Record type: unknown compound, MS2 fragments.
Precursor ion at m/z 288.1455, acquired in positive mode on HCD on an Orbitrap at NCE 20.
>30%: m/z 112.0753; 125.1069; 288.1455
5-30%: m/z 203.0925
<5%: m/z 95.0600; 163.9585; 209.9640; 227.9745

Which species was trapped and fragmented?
[M+H]+
How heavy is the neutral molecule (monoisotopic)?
287.1382
Precursor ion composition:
C14H18N5O2+
Major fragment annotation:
203.0925 C10H11N4O+, 125.1069 C7H13N2+, 112.0753 C6H10NO+
Determine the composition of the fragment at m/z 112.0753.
C6H10NO+
Give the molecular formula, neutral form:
C14H17N5O2
Rings/DBs:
9
Structure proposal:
CN(CCN1CCCC1=O)C(=O)c1cccc2ncnn12
